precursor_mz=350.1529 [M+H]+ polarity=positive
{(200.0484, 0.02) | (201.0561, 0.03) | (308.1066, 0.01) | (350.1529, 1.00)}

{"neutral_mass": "349.1460", "formula": "C17H23N3O3S", "precursor_ion": "C17H24N3O3S+", "smiles": "Cc1ccc(C(C)C)c(OCc2nnc3n2CCS(=O)(=O)CC3)c1", "instrument": "Orbitrap ID-X", "collision_energy": "15% (normalized)"}
